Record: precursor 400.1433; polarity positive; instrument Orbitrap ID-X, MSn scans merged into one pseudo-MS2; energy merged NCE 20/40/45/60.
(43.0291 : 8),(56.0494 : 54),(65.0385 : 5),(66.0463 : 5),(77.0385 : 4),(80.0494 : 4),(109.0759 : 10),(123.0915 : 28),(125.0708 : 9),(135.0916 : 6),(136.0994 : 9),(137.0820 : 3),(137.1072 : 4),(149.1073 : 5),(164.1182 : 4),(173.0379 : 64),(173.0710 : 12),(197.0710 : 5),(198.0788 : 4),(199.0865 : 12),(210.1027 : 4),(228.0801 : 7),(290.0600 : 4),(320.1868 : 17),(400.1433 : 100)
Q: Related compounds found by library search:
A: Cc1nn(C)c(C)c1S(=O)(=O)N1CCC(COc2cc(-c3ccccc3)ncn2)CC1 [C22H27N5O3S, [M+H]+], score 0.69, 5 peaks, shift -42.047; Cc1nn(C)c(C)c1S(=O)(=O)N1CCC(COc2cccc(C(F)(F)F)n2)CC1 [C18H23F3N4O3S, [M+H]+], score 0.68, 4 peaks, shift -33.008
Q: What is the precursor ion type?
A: [M+H]+
Q: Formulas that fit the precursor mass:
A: C15H26FNO8S (-0.7 ppm), C19H21N5O3S (-1.2 ppm), C20H27Cl2NO3 (-1.9 ppm), C10H21F4N5O7 (-4.2 ppm), C17H20F3N5OS (+4.9 ppm); 68 CHNOPSFCl formulas within 5 ppm
Q: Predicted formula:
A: C19H21N5O3S
Q: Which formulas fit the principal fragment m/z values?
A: 199.0865 C12H11N2O+, 173.0379 C6H9N2O2S+, 56.0494 C3H6N+
Q: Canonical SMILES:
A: Cc1nn(C)c(C)c1S(=O)(=O)N1CC(n2nc(-c3ccccc3)ccc2=O)C1
